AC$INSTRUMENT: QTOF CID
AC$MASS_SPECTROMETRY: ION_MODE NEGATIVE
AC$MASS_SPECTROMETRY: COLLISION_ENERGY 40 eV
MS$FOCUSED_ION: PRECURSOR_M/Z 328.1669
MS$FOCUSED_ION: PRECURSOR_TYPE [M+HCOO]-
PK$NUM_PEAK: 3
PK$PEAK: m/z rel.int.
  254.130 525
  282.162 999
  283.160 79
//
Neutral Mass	283.1685
Fragments	282.162 C17H20N3O-; 254.130 C15H16N3O-
Formula	C17H21N3O
Groups	amide, benzene ring, pyrazole
Smiles	Cc1ccc(C2(CNC(=O)c3cc[nH]n3)CCC2)cc1C
